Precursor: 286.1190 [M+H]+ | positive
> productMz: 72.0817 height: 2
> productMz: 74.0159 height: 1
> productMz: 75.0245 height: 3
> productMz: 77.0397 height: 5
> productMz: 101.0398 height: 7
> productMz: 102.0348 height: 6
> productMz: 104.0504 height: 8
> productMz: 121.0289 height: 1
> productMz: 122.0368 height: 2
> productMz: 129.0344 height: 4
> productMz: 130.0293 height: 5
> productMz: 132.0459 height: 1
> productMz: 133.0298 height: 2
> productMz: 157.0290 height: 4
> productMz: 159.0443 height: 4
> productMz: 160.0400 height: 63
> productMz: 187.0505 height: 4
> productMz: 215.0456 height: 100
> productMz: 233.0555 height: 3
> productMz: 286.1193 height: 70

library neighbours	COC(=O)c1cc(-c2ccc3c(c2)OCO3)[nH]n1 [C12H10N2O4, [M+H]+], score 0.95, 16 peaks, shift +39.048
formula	C15H15N3O3
fragments	215.0456 C11H7N2O3+; 187.0505 C10H7N2O2+; 77.0397 C6H5+
rdbe	10
smiles	O=C(c1cc(-c2ccc3c(c2)OCO3)n[nH]1)N1CCCC1
instrument	Bruker timsTOF Pro 2
collision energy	20/40/60 eV combined
ccs	257.1
